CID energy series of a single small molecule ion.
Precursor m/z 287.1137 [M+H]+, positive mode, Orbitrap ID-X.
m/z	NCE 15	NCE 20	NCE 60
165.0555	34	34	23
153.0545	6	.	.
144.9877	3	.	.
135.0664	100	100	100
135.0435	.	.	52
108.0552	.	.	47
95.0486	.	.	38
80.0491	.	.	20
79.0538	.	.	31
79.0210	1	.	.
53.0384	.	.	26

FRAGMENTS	135.0664 C6H7N4+; 135.0435 C8H7O2+; 108.0552 C5H6N3+; 95.0486 C6H7O+; 79.0538 C6H7+
FORMULA	C14H14N4O3
SMILES	COc1cc2c(cc1CNc1n[nH]c(C)c1C#N)OCO2
